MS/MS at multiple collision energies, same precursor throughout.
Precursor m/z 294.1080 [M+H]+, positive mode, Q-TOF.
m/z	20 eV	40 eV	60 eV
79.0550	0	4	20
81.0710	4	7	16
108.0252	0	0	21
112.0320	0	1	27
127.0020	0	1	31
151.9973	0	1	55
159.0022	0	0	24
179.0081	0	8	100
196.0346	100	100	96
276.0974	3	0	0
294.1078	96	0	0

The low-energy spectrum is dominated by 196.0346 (C8H7FN3S+), the high-energy spectrum by 179.0081 (C8H4FN2S+).
1. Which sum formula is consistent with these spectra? C14H16FN3OS
2. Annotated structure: OCC1CCC(Nc2ncc(F)c(-c3ccsc3)n2)C1
